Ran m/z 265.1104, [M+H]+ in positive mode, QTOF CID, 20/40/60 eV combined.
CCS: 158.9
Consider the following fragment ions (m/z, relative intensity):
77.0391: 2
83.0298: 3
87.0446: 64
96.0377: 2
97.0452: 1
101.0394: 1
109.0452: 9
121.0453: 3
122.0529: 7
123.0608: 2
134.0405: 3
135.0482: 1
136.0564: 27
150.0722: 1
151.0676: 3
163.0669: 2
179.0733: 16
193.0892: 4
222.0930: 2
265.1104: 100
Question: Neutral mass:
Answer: 264.1023
Question: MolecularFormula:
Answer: C12H13FN4O2
Question: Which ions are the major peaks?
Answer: 193.0892 C9H10FN4+; 179.0733 C8H8FN4+; 109.0452 C7H6F+; 87.0446 C4H7O2+
Question: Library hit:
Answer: methyl 3-[5-(4-fluoro-3-methylphenyl)-2H-1,2,3,4-tetrazol-2-yl]propanoate
Question: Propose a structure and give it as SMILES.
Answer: COC(=O)CCn1nnc(-c2ccc(F)c(C)c2)n1
